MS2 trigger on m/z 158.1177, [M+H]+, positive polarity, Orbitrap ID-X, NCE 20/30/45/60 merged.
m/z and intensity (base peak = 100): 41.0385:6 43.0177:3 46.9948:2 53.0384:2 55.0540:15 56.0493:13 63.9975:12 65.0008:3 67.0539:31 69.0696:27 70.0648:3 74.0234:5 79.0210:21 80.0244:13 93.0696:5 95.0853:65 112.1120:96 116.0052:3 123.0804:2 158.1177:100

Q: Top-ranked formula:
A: C8H15NO2
Q: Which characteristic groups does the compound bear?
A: carboxylic acid, secondary amine, piperidine
Q: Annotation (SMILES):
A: CC1CCC(C(=O)O)NC1C
